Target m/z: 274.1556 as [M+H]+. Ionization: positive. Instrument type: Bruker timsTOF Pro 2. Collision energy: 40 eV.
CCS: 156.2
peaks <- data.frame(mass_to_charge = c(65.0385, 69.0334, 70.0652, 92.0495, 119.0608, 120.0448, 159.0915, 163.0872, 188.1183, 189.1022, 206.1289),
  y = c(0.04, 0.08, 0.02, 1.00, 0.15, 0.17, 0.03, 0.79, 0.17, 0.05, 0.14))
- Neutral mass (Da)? 273.1477
- Deduce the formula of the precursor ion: C15H20N3O2+
- Which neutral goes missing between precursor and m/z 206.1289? C4H4O
- What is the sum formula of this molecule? C15H19N3O2
- Structural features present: amide; pyridine; piperazine
- Putative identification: 1-cyclopropanecarbonyl-4-(6-methylpyridine-2-carbonyl)piperazine
- Report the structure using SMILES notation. Cc1cccc(C(=O)N2CCN(C(=O)C3CC3)CC2)n1
